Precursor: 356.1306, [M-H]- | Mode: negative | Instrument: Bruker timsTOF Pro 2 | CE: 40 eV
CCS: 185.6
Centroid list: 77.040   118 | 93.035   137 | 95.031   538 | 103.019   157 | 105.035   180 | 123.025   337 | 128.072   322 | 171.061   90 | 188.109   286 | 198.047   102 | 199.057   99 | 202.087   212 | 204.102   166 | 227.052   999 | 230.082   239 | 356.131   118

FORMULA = C20H20FNO4
GROUPS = carboxylic acid, amide, benzene ring, piperidine, aryl fluoride
SMILES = O=C(O)C1CCN(C(=O)c2ccccc2OCc2ccc(F)cc2)CC1
